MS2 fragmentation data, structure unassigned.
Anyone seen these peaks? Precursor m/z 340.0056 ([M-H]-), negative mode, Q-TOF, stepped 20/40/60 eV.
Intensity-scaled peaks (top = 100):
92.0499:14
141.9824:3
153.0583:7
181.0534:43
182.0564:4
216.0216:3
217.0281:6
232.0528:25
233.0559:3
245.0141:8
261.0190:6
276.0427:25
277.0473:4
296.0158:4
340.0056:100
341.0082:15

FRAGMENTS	296.0158 C13H11ClNO3S-; 245.0141 C12H7NO3S-; 92.0499 C6H6N-
NEUTRAL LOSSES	CO2 (carbon dioxide) to 296.0158
FORMULA	C14H12ClNO5S
RDBE	9
GROUPS	carboxylic acid; methoxy; aniline nitrogen; sulfonamide; benzene ring; aryl chloride
SMILES	COc1cc(S(=O)(=O)Nc2ccccc2)c(Cl)cc1C(=O)O
NAME	5-chloro-2-methoxy-4-(phenylsulfamoyl)benzoic acid
